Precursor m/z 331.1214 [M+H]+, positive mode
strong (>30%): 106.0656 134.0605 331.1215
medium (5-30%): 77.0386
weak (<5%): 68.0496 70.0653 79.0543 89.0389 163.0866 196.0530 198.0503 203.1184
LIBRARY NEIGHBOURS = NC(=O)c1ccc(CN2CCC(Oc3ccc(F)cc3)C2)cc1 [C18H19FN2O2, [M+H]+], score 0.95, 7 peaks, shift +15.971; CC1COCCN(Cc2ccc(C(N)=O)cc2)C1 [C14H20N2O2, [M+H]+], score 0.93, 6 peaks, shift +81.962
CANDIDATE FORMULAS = C9H21ClFN6O2P (+1.5 ppm), C18H19ClN2O2 (+1.9 ppm), C13H24F2O3S2 (+1.9 ppm); 65 CHNOPSFCl formulas within 10 ppm
FORMULA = C18H19ClN2O2
PRECURSOR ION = C18H20ClN2O2+
GROUPS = amide, tertiary amine, benzene ring, pyrrolidine, aryl chloride
SMILES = NC(=O)c1ccc(CN2CCC(Oc3ccccc3Cl)C2)cc1
INSTRUMENT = Bruker timsTOF Pro 2
COLLISION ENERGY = 20/40/60 eV combined
CCS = 182.5
